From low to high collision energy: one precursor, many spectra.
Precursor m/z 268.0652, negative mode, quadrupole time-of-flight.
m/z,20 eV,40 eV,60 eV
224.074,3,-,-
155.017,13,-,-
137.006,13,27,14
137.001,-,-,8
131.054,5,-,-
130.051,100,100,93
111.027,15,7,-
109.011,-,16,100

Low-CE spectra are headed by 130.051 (C5H8NO3-); high-CE spectra are headed by 109.011 (C6H5S-).
Question: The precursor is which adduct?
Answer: [M-H]-
Question: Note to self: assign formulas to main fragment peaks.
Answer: 137.006 C7H5OS-; 130.051 C5H8NO3-; 111.027 C6H7S-; 109.011 C6H5S-
Question: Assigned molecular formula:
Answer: C12H15NO4S
Question: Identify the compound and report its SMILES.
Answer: Cc1ccc(CC(=O)N2CCOCC2C(=O)O)s1
Question: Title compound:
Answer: 4-[2-(5-methylthiophen-2-yl)acetyl]morpholine-3-carboxylic acid
